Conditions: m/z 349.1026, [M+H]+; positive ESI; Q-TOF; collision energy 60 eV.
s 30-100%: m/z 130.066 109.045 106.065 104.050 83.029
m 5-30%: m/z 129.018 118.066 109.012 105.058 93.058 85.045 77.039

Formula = C17H17FN2O3S
Precursor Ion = C17H18FN2O3S+
Fragments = 109.045 C7H6F+, 106.065 C7H8N+, 104.050 C7H6N+
Rdbe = 10
Smiles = Cc1cc(F)cc(S(=O)(=O)NC2CCN(c3ccccc3)C2=O)c1
